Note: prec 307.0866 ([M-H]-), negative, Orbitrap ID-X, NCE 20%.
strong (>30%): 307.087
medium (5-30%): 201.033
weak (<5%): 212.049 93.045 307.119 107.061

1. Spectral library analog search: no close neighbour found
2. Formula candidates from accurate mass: C9H20F3N2O2PS (+1.2 ppm), C13H16N4O3S (-1.4 ppm), C9H19ClF2N2O5 (-3.8 ppm); 26 CHNOPSFCl formulas within 5 ppm
3. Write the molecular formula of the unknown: C13H16N4O3S
4. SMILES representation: Cc1noc(C)c1S(=O)(=O)NC1CN(c2ccccn2)C1
